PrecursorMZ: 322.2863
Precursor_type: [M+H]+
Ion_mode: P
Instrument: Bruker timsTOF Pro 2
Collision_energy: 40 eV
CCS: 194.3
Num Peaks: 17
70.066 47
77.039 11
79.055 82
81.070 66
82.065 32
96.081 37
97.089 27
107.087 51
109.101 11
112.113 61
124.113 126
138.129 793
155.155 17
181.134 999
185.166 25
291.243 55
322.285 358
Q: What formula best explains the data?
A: C19H35N3O
Q: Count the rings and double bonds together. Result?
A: 4
Q: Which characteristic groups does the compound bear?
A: tertiary amine, urea, piperidine
Q: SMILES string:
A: CC1CC(C)(C)CCC1NC(=O)NC1CC2CCCC(C1)N2C
